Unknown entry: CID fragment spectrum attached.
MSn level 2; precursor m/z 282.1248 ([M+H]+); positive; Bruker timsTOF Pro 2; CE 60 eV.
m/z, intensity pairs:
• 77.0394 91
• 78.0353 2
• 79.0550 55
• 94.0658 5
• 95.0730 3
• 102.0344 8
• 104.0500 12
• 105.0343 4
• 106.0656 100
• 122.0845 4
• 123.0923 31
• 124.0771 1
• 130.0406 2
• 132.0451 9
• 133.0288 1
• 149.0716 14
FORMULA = C16H15N3O2
SMILES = Cc1cc(C)nc(NC(=O)Cc2noc3ccccc23)c1
